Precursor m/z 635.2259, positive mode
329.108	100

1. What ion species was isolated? [2M+Na]+
2. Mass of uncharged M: 306.1180
3. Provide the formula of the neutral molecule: C16H16F2N2O2
4. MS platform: Bruker timsTOF Pro 2
5. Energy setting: 20 eV
6. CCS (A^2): 253.3
